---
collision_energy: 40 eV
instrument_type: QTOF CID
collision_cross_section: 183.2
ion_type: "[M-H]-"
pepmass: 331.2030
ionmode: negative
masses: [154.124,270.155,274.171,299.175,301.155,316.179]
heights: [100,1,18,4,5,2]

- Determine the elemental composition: C19H28N2O3
- Which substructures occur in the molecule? amide, methoxy, benzene ring
- Give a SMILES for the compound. N(Cc1ccc(OC)c(NC(C)=O)c1)C(=O)CC1CCCCCC1
